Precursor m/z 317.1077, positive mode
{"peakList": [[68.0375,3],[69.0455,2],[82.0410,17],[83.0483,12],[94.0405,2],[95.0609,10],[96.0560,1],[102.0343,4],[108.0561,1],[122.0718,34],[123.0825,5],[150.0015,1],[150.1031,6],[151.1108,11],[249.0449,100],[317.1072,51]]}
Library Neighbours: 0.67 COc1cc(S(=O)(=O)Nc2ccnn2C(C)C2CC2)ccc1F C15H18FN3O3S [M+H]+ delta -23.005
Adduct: [M+H]+
Formula: C15H16N4O2S
Rdbe: 10
Smiles: N#Cc1cccc(S(=O)(=O)N(c2cn[nH]c2)C2CCCC2)c1
Instrument: Bruker timsTOF Pro 2
Collision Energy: stepped 20/40/60 eV
Ccs: 181.7
